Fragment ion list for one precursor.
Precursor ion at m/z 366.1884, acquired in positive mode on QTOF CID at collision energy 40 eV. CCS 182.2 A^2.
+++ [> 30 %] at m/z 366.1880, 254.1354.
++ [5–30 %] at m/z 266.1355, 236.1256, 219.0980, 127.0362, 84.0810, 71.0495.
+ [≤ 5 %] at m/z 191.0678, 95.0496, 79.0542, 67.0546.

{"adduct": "[M+H]+", "fragments": "254.1354 C14H18F2NO+, 127.0362 C7H5F2+, 71.0495 C4H7O+", "formula": "C20H25F2NO3", "groups": "carboxylic acid, alcohol, tertiary amine, benzene ring, piperidine, pyrrolidine, aryl fluoride", "smiles": "OC(=O)CC1(CN2C3CCC2CC(O)(Cc2ccc(F)cc2F)C3)CC1"}
